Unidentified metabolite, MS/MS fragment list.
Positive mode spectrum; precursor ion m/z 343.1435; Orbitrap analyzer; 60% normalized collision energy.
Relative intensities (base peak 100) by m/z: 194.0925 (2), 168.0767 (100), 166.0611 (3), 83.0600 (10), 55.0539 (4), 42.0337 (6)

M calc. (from [M+H]+): 343.1435 - 1.0073 = 342.1362 Da
33 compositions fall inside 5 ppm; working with C14H22N4O4S (+0.1 ppm; RDBE 6).
Explaining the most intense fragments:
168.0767 C7H10N3O2+, loss of C7H13NO2S
166.0611 C7H8N3O2+, loss of C7H15NO2S
83.0600 C4H7N2+, loss of C10H16N2O4S
55.0539 C4H7+, loss of C10H16N4O4S
42.0337 C2H4N+, loss of C12H19N3O4S
Structure: Cn1cc(N2CCC(NS(=O)(=O)C3CC3)CC2)c(=O)n(C)c1=O (C14H22N4O4S).
